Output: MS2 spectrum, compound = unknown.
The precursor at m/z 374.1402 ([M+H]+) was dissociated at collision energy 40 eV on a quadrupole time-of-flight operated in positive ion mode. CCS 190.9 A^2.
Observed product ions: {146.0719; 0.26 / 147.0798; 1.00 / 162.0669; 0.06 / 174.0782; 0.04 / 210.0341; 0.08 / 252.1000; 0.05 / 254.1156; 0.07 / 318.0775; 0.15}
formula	C16H19N7O2S
groups	nitrile; sulfonamide; pyridine; pyrazole
smiles	Cc1nn(C)c2ncc(S(=O)(=O)Nc3nn(C(C)(C)C)cc3C#N)cc12
